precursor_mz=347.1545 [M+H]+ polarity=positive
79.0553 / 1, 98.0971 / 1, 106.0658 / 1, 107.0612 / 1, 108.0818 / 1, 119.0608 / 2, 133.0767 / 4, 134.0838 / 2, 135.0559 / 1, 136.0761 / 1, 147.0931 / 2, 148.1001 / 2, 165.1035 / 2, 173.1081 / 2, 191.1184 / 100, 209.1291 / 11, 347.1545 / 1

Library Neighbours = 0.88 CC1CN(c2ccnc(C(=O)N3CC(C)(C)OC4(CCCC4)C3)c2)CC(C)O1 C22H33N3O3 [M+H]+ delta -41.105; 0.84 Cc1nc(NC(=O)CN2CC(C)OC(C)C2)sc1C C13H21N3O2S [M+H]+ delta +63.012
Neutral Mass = 346.1463
Formula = C17H22N4O2S
Fragments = 191.1184 C11H15N2O+, 133.0767 C8H9N2+
Smiles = Cc1csc(N(C)C(=O)c2cc(N3CC(C)OC(C)C3)ccn2)n1
Instrument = Bruker timsTOF Pro 2
Collision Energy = 40 eV
Ccs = 181.2
